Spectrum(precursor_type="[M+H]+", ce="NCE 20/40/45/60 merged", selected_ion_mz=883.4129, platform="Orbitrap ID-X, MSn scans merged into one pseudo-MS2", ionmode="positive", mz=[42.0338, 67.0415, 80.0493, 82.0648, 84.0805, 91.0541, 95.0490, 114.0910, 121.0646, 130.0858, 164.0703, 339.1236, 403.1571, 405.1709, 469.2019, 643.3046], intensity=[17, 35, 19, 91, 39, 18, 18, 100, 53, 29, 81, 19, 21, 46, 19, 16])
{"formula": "C49H54N8O8", "fragments": "164.0703 C9H10NO2+; 114.0910 C6H12NO+; 82.0648 C5H8N+", "diagnostic_ions": "91.0541 = benzyl/tropylium", "groups": "amide; methoxy; carbamate; benzene ring; pyrrolidine; imidazole", "smiles": "COCC1CC(c2ncc(-c3ccc4c(c3)COc3cc5c(ccc6[nH]c(C7CCC(C)N7C(=O)C(NC(=O)OC)C(C)C)nc65)cc3-4)[nH]2)N(C(=O)C(NC(=O)OC)c2ccccc2)C1", "name": "Velpatasvir"}
